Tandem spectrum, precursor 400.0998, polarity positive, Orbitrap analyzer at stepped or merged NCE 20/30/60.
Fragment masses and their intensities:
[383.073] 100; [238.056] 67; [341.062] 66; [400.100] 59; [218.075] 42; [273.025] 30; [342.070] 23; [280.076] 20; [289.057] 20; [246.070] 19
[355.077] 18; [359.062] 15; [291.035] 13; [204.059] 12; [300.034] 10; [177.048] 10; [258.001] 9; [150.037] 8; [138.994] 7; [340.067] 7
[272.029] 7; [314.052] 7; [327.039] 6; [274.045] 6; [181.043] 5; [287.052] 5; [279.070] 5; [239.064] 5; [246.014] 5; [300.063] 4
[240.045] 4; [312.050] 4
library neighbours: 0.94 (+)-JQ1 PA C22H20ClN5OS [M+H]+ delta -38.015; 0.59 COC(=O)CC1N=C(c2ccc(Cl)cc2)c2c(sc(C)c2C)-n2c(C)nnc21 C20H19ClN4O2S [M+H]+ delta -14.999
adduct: [M+H]+
candidate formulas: C24H17NO3S (-1.0 ppm), C19H18ClN5OS (+1.2 ppm), C13H22NO11P (-1.3 ppm); 90 CHNOPSFCl formulas within 5 ppm
formula: C19H18ClN5OS
fragments: 383.073 C19H16ClN4OS+; 355.077 C18H16ClN4S+; 341.062 C17H14ClN4S+; 289.057 C15H14ClN2S+; 273.025 C14H10ClN2S+; 246.070 C12H12N3OS+; 218.075 C11H12N3S+; 204.059 C10H10N3S+
class: Thienodiazepines
smiles: Cc1sc2c(c1C)C(c1ccc(Cl)cc1)=NC(CC(N)=O)c1nnc(C)n1-2
